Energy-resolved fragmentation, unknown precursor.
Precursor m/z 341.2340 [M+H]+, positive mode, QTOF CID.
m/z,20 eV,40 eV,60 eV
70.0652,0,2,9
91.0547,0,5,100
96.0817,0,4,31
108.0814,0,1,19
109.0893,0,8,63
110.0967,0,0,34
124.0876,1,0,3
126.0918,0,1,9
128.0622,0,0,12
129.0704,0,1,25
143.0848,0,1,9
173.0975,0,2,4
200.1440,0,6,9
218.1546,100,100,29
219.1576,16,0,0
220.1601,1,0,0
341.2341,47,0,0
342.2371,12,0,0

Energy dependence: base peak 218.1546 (C14H20NO+) at low CE -> 91.0547 (C7H7+) at high CE.
fragments	218.1546 C14H20NO+, 129.0704 C10H9+, 128.0622 C10H8+, 110.0967 C7H12N+, 109.0893 C7H11N+, 108.0814 C7H10N+, 96.0817 C6H10N+, 91.0547 C7H7+
formula	C20H28N4O
smiles	n12c(nnc1CN1CCC(CO)(Cc3ccccc3)CC1)CCCC2
